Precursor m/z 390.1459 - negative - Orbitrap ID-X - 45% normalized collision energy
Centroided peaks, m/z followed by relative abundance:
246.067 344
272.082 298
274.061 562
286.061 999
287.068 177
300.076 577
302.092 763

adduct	[M-H]-
formula	C22H21N3O4
class	Diazanaphthalenes / Benzodiazines
smiles	C#Cc1cccc(Nc2ncnc3cc4c(cc23)OCCOCCOCCO4)c1
name	Icotinib
